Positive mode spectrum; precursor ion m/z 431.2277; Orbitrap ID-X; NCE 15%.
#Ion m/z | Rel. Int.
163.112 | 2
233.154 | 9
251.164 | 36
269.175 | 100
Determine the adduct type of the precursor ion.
[M+H]+
Molecular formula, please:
C21H34O9
Fragmentation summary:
269.175 C15H25O4+; 251.164 C15H23O3+; 233.154 C15H21O2+
How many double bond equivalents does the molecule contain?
5
Can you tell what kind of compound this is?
Lipids and lipid-like molecules > Prenol lipids > Terpene glycosides
Compound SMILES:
O=C1CC2C(=C1C)CC(O)(C(C)(C)O)C(OC1OC(CO)C(O)C(O)C1O)CC2C
